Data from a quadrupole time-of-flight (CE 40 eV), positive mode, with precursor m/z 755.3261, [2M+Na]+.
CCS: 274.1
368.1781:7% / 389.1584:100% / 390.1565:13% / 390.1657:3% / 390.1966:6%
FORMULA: C20H22N4O3
